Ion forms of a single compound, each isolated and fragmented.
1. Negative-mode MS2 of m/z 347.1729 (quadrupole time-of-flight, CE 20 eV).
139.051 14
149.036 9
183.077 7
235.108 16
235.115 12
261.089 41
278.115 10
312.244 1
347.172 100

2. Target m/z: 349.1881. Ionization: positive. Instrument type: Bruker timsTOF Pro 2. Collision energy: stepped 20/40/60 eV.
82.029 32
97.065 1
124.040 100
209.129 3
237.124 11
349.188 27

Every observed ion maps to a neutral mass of 348.1802 from 347.1729 as [M-H]-; 348.1808 from 349.1881 as [M+H]+.
Q: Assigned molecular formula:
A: C17H24N4O4
Q: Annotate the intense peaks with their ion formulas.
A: from the [M+H]+ precursor, 237.124 C12H17N2O3+, 209.129 C11H17N2O2+, 124.040 C6H6NO2+, 82.029 C4H4NO+
Q: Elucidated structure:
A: Cc1noc(C)c1C(=O)NC(c1nc(C(C)C)no1)C1CCOCC1
